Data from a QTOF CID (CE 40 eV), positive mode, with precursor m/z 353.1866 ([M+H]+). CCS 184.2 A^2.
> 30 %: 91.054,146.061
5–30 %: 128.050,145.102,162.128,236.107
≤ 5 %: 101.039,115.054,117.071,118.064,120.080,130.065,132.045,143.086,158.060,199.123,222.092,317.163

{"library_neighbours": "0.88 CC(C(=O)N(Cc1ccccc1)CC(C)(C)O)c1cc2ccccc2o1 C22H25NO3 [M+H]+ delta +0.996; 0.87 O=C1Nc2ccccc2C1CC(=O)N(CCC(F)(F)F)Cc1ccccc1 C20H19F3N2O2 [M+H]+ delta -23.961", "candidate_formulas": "C21H24N2O3 (+1.8 ppm), C11H25FN8O2S (-3.4 ppm), C18H28ClF3O (+3.5 ppm); 50 CHNOPSFCl formulas within 10 ppm", "formula": "C21H24N2O3", "smiles": "CC(C)(O)CN(Cc1ccccc1)C(=O)CC1C(=O)Nc2ccccc21"}
